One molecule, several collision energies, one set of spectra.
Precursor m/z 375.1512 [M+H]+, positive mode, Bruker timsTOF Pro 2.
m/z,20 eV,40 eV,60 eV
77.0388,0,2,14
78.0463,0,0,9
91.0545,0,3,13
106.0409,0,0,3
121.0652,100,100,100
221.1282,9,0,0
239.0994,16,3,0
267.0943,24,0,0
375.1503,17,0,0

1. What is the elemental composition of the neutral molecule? C20H20F2N2O3
2. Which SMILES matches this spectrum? COc1ccc(CN2CCC(NC(=O)Cc3cc(F)ccc3F)C2=O)cc1
